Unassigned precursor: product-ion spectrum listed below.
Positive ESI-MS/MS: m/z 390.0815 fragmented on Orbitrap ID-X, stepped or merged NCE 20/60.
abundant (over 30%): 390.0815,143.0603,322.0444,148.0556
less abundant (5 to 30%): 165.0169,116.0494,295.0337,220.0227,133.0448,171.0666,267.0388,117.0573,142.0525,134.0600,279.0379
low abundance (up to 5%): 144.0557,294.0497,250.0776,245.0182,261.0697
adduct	[M+H]+
neutral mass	389.0747
precursor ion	C20H13FN5OS+
fragments	322.0444 C17H9FN3OS+, 294.0497 C16H9FN3S+, 144.0557 C8H6N3+
formula	C20H12FN5OS
rdbe	17
groups	benzene ring; pyridine; thiophene; pyrazole; pyrimidine; aryl fluoride
smiles	O=c1[nH]c(-c2ccnc(-n3cccn3)c2)nc2cc(-c3ccc(F)cc3)sc12
